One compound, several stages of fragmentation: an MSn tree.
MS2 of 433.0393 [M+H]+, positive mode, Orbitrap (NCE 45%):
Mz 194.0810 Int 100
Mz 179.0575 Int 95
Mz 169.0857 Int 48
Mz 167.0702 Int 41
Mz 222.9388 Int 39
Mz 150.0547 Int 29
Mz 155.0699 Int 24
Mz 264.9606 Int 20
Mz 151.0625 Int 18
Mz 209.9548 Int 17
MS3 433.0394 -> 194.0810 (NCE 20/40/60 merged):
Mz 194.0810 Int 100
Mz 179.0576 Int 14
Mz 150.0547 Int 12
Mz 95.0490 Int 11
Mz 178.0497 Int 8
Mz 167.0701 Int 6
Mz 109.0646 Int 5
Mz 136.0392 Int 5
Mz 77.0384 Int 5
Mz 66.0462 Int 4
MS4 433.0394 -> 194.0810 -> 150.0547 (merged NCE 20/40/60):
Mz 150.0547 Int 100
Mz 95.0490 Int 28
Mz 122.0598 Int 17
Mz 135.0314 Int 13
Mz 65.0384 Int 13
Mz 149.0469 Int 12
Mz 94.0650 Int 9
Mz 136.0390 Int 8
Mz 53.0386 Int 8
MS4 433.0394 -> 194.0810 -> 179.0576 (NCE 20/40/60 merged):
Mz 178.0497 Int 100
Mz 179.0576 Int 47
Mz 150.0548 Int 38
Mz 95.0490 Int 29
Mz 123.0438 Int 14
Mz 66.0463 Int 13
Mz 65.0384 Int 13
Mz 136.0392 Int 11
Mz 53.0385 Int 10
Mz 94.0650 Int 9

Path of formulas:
C19H18BrN2O5+ -(C9H6BrNO2)-> C10H12NO3+ -(C2H4O)-> C8H8NO2+
C19H18BrN2O5+ -(C9H6BrNO2)-> C10H12NO3+ -(CH3)-> C9H9NO3+
1. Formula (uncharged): C19H17BrN2O5
2. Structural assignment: COc1cc(OC)c(C=NNC(=O)c2cc3cc(Br)ccc3o2)c(OC)c1
